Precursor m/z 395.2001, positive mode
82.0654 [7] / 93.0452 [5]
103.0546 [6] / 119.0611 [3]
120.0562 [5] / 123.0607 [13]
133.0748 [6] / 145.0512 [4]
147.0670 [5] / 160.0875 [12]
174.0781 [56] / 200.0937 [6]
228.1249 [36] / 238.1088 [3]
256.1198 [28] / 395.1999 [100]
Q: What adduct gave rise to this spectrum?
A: [M+H]+
Q: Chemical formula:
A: C21H23FN6O
Q: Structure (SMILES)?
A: O=C(NCCc1ccccc1F)C1CCN(c2cncc(-n3cccn3)n2)CC1
Q: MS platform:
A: Bruker timsTOF Pro 2
Q: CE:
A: stepped 20/40/60 eV
Q: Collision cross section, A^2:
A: 191.6
